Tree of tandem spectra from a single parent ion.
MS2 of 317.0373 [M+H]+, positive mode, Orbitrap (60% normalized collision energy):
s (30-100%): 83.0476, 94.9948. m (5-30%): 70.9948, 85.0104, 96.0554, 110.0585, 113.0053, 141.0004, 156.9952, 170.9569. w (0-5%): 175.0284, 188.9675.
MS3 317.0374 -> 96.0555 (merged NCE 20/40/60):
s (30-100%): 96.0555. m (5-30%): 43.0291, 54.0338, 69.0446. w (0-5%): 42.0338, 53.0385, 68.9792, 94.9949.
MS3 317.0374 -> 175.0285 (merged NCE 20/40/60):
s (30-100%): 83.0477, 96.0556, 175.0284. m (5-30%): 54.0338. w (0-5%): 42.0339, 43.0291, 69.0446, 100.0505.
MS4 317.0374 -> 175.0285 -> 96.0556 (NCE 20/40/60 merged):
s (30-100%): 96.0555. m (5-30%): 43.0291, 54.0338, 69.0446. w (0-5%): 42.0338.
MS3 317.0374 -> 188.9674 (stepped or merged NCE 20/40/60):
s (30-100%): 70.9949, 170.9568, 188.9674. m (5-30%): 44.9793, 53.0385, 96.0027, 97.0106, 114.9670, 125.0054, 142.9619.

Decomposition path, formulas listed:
C10H13N4O4S2+ -(C6H7NO4S2)-> C4H6N3+
C10H13N4O4S2+ -(C6H6O2S)-> C4H7N4O2S+ -(HNO2S)-> C4H6N3+
C10H13N4O4S2+ -(C4H8N4O)-> C6H5O3S2+
Give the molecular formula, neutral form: C10H12N4O4S2. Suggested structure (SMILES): Cc1cc(S(=O)(=O)NCCc2ncn[nH]2)sc1C(=O)O.
